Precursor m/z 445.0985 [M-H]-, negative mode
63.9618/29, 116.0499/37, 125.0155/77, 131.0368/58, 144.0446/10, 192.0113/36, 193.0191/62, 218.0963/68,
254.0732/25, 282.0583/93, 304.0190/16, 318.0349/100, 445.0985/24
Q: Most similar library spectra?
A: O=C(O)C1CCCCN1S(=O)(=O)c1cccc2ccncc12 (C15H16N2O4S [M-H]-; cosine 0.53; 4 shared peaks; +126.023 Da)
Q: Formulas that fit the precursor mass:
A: C19H21ClF2N2O6 (+0.3 ppm), C16H15F5N8S (-0.6 ppm), C22H23ClN2O4S (-2.1 ppm), C15H19F5N4O4S (+2.4 ppm), C17H26ClF3N2O2S2 (-4.2 ppm); 161 CHNOPSFCl formulas within 5 ppm
Q: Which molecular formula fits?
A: C22H23ClN2O4S
Q: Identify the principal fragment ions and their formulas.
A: 318.0349 C16H13ClNO2S-, 304.0190 C15H11ClNO2S-, 116.0499 C8H6N-, 63.9618 O2S-
Q: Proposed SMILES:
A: O=C(Cn1cc(S(=O)(=O)Cc2ccccc2Cl)c2ccccc21)NCC1CCCO1
Q: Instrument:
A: Orbitrap ID-X
Q: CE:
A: NCE 30%
